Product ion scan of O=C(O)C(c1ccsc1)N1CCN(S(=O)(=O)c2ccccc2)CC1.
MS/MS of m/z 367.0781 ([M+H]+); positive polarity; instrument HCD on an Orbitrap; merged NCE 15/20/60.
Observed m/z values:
high [over 30%]: 85.010 [C4H5S+]	113.005 [C5H5OS+]	141.000 [C6H5O2S+]	227.085 [C10H15N2O2S+]	367.078 [C16H19N2O4S2+] | mid [5 to 30%]: 85.076 [C4H9N2+]	86.083 [C4H10N2+] | low [up to 5%]: 44.049 [C2H6N+]	57.057 [C3H7N+]	83.060 [C4H7N2+]	84.068 [C4H8N2+]	225.070 [C10H13N2O2S+]
